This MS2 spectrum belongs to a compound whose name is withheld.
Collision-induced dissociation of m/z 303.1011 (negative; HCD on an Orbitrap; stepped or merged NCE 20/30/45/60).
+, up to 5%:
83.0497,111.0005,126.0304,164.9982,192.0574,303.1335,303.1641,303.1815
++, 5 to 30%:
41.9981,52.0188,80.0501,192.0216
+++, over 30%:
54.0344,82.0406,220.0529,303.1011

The [M-H]- assignment implies a neutral mass of 303.1011 + 1.0073 = 304.1084 Da.
28 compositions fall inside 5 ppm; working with C15H17ClN4O (-2.3 ppm; RDBE 9).
Taking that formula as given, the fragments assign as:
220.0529 C12H11ClNO-, loss of C3H5N3
192.0216 C10H7ClNO-, loss of C5H9N3
82.0406 C3H4N3-, loss of C12H12ClNO
80.0501 C5H6N-, loss of C10H10ClN3O
41.9981 CNO-, loss of C14H16ClN3; cyanate
Product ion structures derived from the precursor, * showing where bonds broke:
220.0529 *C(=O)NC(c1ccc(Cl)cc1)C1CCC1
82.0406 *c1cnnn1C
80.0501 *NC(*)C1CCC1
Hence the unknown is Cn1nncc1C(=O)NC(c1ccc(Cl)cc1)C1CCC1, corresponding to C15H17ClN4O.
